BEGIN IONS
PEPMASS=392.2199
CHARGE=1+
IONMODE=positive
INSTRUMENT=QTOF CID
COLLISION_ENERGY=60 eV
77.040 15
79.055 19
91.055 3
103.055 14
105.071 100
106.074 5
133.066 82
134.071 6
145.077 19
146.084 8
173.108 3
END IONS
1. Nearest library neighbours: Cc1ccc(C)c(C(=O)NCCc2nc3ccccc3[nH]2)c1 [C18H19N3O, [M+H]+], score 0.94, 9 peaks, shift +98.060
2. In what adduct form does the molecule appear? [M+H]+
3. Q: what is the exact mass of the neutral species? 391.2121
4. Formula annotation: C21H25N7O
5. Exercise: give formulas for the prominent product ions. 145.077 C9H9N2+; 133.066 C9H9O+; 105.071 C8H9+
6. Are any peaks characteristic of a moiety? 77.040 = phenyl
7. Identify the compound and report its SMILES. Cc1ccc(C(=O)NCC23CCCC2CN(c2ccc4nnnn4n2)C3)c(C)c1
